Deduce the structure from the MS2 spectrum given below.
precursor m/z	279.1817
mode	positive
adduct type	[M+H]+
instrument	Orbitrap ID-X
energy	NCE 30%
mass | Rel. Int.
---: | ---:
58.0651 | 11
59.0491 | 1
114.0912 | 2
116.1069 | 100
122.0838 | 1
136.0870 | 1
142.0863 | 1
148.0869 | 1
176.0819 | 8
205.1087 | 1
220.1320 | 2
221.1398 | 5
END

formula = C14H22N4O2
smiles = CCN(Cc1cc(-c2cnn(C)c2C)no1)C(C)CO
